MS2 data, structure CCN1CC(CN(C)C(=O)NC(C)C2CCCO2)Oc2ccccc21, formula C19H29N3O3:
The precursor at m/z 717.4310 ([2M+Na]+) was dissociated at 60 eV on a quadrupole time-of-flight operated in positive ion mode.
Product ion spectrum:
[131.0844:6] | [135.0827:14] | [150.0569:3] | [252.1341:2] | [370.2096:100]
Ion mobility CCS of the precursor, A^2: 261.5
